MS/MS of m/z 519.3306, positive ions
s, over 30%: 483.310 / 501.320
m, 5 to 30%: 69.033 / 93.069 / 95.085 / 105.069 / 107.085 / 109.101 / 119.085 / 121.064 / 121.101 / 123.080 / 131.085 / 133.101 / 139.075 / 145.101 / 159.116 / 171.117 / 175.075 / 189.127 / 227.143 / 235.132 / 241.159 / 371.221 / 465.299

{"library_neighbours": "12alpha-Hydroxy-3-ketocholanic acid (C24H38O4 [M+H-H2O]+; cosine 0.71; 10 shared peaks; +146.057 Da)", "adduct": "[M+H]+", "formula": "C30H46O7", "fragments": "501.320 C30H45O6+; 483.310 C30H43O5+; 465.299 C30H41O4+; 371.221 C23H31O4+; 139.075 C8H11O2+; 121.101 C9H13+; 121.064 C8H9O+; 69.033 C4H5O+", "rdbe": "8", "class": "Prenol lipids", "np_class": "Terpenoids > Triterpenoids > Lanostane, Tirucallane and Euphane triterpenoids", "smiles": "CC(CC(=O)CC(C)C1CC(O)C2(C)C3=C(C(=O)CC12C)C1(C)CCC(O)C(C)(C)C1CC3O)C(=O)O", "name": "Ganoderic Acid C2", "reported_from": "Ganoderma lucidum", "instrument": "Orbitrap ID-X", "collision_energy": "NCE 15/20/60 merged"}
